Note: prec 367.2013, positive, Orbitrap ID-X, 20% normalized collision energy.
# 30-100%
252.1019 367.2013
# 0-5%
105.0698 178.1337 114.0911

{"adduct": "[M+H]+", "neutral_mass": "366.1943", "formula": "C22H26N2O3", "rdbe": "11", "smiles": "COCC1CCN(C(=O)c2ccc(C(=O)NCc3cccc(C)c3)cc2)C1"}
